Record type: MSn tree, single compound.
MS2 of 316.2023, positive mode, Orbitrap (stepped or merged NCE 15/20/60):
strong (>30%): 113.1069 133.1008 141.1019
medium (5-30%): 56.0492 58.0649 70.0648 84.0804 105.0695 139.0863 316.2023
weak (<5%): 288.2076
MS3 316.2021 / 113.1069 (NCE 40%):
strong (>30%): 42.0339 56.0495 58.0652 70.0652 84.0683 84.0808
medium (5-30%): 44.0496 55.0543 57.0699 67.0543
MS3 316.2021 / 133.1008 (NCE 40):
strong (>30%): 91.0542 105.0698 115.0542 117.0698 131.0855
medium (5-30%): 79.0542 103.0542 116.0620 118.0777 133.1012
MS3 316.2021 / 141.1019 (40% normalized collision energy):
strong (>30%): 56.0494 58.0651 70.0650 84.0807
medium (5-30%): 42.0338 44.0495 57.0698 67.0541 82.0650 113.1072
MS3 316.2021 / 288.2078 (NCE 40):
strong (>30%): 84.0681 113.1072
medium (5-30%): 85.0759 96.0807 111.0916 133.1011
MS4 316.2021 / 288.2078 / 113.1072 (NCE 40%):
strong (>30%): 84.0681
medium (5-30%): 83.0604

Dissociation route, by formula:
C18H26N3O2+, minus C12H13NO2 gives C6H13N2+
C18H26N3O2+, minus C8H13N3O2 gives C10H13+
C18H26N3O2+, minus C11H13NO gives C7H13N2O+
C18H26N3O2+, minus CO gives C17H26N3O+, minus C11H13NO gives C6H13N2+
How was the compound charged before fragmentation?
[M+H]+
Elemental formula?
C18H25N3O2
What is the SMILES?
C1CC1N1CCN(C(=O)NCCc2c(C)cccc2C)CC1=O
